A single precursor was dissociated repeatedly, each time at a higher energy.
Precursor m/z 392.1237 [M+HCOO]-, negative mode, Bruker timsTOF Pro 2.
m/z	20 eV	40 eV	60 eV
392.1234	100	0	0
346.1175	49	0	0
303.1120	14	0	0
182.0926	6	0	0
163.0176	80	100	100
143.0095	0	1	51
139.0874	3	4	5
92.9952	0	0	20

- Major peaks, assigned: 346.1175 C15H16F4N3O2-; 303.1120 C14H15F4N2O-; 163.0176 C7H3F4-
- What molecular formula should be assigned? C15H17F4N3O2
- What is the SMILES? NC(=O)NCC1CCCCN1C(=O)c1ccc(F)c(C(F)(F)F)c1
